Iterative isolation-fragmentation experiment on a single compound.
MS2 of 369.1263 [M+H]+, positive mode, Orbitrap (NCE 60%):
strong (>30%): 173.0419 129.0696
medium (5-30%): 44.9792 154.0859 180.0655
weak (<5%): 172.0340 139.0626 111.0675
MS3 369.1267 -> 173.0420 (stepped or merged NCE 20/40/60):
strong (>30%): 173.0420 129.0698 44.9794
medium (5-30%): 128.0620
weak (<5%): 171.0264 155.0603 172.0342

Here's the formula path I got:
C20H21N2O3S+ -(C9H12N2O3)-> C11H9S+
From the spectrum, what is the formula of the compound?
C20H20N2O3S
Enter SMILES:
COc1cc(NC(=O)NCc2ccccc2-c2ccsc2)cc(OC)c1
